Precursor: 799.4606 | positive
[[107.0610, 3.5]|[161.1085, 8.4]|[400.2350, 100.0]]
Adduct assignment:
[2M+H]+
Neutral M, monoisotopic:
399.2270
Composition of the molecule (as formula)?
C21H29N5O3
Determine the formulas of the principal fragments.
400.2350 C21H30N5O3+; 161.1085 C10H13N2+; 107.0610 C6H7N2+
Identify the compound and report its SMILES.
CC1CCCCC12NC(=O)N(CC(=O)NC1CCN(c3ccccn3)CC1)C2=O
MS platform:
Bruker timsTOF Pro 2
Energy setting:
60 eV
Collision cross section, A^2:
278.2
